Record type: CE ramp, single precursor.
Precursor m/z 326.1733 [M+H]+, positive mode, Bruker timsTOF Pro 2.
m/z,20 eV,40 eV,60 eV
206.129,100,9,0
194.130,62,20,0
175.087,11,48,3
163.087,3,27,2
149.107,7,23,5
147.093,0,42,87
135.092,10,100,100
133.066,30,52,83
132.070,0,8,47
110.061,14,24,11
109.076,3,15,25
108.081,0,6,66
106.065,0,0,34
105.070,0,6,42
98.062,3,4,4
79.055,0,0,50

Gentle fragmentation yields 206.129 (C11H16N3O+) as the main ion, while stronger fragmentation makes 135.092 (C8H11N2+) the main ion.
1. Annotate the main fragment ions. 206.129 C11H16N3O+; 194.130 C10H16N3O+; 175.087 C10H11N2O+; 163.087 C9H11N2O+; 149.107 C9H13N2+; 147.093 C9H11N2+; 135.092 C8H11N2+; 132.070 C8H8N2+
2. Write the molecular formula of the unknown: C16H19N7O
3. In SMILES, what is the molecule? Cc1c(C2C(CNc3nccnc3C#N)CC(=O)N2C)cnn1C
